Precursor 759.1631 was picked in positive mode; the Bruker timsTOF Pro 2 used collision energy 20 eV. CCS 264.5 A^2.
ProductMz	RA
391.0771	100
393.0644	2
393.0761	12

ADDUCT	[2M+Na]+
FORMULA	C16H20N2O4S2
RDBE	8
